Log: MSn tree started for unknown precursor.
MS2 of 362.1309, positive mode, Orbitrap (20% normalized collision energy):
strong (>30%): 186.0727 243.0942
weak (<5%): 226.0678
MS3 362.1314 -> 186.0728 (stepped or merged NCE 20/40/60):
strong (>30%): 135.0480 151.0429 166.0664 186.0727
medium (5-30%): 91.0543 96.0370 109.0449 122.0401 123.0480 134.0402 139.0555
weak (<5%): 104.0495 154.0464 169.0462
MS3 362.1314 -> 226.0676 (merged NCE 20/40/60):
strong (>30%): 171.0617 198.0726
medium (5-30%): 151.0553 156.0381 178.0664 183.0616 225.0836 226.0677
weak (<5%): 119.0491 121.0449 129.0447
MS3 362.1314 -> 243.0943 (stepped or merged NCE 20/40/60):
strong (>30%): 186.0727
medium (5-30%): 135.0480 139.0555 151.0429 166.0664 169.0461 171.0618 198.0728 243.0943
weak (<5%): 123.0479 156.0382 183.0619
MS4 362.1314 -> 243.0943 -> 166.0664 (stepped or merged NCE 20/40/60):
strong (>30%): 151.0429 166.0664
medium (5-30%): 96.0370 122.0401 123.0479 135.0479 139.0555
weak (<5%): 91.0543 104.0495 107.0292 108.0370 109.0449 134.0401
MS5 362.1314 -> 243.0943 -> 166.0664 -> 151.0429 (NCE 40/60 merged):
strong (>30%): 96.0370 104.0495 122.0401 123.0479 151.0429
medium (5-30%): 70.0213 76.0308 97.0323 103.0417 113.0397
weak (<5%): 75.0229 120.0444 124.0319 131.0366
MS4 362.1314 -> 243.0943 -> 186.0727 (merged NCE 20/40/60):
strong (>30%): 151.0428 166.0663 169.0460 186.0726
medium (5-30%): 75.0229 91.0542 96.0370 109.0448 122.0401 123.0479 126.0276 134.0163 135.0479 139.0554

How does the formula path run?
C18H18F2N3O3+ -(C9H8N2O2)-> C9H10F2NO+
C18H18F2N3O3+ -(C7H8N2O)-> C11H10F2NO2+
C18H18F2N3O3+ -(C7H5NO)-> C11H13F2N2O2+ -(C2H4FNO)-> C9H9FNO+ -(CH3)-> C8H6FNO+
C18H18F2N3O3+ -(C7H5NO)-> C11H13F2N2O2+ -(C2H3NO)-> C9H10F2NO+
- Identify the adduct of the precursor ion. [M+H]+
- What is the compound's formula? C18H17F2N3O3
- Report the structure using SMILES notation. COc1cc(F)c(C2CNC(=O)C2NC(=O)Nc2ccccc2)c(F)c1
